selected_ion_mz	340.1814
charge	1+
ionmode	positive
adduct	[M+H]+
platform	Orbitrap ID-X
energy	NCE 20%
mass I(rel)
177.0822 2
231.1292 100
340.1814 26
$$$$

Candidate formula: C20H22FN3O. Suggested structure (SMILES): c1cc(OCC2CCCN(Cc3ccc(C#N)cc3F)C2)cc(C)n1.
